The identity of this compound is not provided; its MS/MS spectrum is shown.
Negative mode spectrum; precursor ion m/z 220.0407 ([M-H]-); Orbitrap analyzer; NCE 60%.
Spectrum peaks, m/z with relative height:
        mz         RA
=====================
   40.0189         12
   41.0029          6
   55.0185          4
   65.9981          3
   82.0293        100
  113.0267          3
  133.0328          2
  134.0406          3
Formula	C11H8FNO3
Smiles	Cc1onc(-c2ccc(F)cc2)c1C(=O)O
